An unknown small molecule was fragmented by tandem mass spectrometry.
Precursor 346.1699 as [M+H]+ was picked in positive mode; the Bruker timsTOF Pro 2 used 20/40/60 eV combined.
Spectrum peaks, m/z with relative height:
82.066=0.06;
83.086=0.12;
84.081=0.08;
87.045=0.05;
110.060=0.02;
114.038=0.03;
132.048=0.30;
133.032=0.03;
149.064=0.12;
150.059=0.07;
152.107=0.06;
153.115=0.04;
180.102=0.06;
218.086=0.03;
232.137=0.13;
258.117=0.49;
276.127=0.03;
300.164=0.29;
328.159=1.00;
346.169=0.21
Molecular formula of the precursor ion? C16H28NO5S+. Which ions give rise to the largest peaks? 328.159 C16H26NO4S+, 300.164 C15H26NO3S+, 258.117 C12H20NO3S+, 232.137 C11H22NO2S+, 132.048 C5H10NOS+. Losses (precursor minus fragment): H2O (water) to 328.159; CH2O2 (formic acid (or H2O + CO)) to 300.164; C4H8O2 (C4H8O2) to 258.117. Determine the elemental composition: C16H27NO5S. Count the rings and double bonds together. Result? 4. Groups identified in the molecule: carboxylic acid; amide; piperidine. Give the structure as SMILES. CC(C)(C(=O)O)C(=O)N1CCC(S(=O)(=O)C2CCCCC2)CC1.
